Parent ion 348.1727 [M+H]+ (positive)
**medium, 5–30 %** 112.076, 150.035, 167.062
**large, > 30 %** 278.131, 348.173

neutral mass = 347.1645
formula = C18H22FN3O3
fragments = 278.131 C14H17FN3O2+; 167.062 C8H8FN2O+; 112.076 C6H10NO+
smiles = CC(C)C(=O)N1CCC(c2nc(COc3cccc(F)c3)no2)CC1
instrument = Bruker timsTOF Pro 2
collision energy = 20 eV
ccs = 174.7
